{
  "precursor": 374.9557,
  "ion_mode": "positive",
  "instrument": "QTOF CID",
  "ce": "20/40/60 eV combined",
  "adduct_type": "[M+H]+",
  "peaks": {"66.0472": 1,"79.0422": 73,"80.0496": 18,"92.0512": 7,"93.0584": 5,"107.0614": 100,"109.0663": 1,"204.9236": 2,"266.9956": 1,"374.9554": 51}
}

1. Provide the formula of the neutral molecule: C13H12BrClN2O2S
2. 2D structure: c1(Cl)cc(S(=O)(=O)NCc2cccnc2)c(Br)cc1C
3. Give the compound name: 2-bromo-5-chloro-4-methyl-N-[(pyridin-3-yl)methyl]benzene-1-sulfonamide
